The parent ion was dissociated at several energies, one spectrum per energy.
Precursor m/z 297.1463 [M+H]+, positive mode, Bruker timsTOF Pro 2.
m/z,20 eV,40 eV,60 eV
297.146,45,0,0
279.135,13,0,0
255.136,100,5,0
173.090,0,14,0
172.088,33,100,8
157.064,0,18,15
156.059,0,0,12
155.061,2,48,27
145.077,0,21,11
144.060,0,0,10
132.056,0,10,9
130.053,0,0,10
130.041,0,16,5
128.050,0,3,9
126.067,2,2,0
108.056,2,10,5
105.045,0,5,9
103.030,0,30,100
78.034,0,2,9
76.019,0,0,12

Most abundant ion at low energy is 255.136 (C13H15N6+); at high energy it is 103.030 (C6H3N2+).
Predicted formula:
C15H16N6O
Tentative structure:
CC(=O)Nc1ccn(C2CCN(c3ncccc3C#N)C2)n1
